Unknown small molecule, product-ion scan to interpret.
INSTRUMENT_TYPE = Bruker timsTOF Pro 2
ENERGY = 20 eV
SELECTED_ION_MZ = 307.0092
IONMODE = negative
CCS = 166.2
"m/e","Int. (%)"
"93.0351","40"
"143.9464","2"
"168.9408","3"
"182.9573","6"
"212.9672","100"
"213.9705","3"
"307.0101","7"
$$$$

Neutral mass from [M-H]-: 307.0092 + 1.0073 = 308.0165 Da.
Elemental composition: C13H13BrN2O2, +1.4 ppm, RDBE 8.
Fragment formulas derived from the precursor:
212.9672 C7H6BrN2O-, loss of C6H6O
182.9573 C6H4BrN2-, loss of C7H8O2
93.0351 C6H5O-, loss of C7H7BrN2O
Cleavage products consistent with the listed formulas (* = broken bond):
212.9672 *CCNC(=O)c1cc(Br)c[nH]1
93.0351 *Oc1ccccc1
Conclusion: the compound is C(COc1ccccc1)NC(=O)c1cc(Br)c[nH]1, formula C13H13BrN2O2.
